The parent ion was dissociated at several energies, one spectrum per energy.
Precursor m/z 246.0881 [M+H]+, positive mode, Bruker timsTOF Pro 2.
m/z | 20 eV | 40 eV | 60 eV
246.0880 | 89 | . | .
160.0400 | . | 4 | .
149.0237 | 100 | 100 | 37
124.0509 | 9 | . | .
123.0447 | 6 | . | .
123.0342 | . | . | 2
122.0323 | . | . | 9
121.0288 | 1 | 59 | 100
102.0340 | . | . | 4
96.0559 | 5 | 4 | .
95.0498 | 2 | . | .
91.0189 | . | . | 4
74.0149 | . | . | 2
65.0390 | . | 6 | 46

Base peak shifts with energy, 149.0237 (C8H5O3+) first, then 121.0288 (C7H5O2+) at the top of the ramp.
Question: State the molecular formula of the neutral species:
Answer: C12H11N3O3
Question: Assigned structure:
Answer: Cn1cc(NC(=O)c2ccc3c(c2)OCO3)cn1
